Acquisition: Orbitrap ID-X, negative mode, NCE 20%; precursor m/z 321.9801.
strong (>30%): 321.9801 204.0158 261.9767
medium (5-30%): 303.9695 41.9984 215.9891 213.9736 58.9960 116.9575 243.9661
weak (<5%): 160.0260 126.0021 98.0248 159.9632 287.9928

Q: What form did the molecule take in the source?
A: [M-H]-
Q: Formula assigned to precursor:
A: C11H13ClNO2S3-
Q: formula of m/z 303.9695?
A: C11H11ClNOS3-
Q: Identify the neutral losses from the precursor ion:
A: H2O (water) to 303.9695
Q: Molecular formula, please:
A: C11H14ClNO2S3
Q: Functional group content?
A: amide; alcohol; thioether; thiophene; aryl chloride
Q: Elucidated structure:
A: O=C(NCC1(O)CSCCSC1)c1ccc(Cl)s1
